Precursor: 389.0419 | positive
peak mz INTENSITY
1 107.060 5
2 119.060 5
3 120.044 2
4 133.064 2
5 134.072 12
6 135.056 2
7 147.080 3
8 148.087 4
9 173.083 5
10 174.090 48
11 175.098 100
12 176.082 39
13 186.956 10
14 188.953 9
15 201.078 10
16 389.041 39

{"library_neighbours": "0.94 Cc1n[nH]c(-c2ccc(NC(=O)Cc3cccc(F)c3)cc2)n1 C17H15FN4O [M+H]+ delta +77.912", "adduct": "[M+H]+", "formula": "C17H14BrFN4O", "precursor_ion": "C17H15BrFN4O+", "fragments": "201.078 C10H9N4O+, 186.956 C7H5BrF+, 175.098 C9H11N4+", "rdbe": "12", "smiles": "c1cc(-c2nc(C)n[nH]2)ccc1NC(=O)Cc1cc(F)ccc1Br", "instrument": "Bruker timsTOF Pro 2", "collision_energy": "40 eV", "ccs": "189.8"}
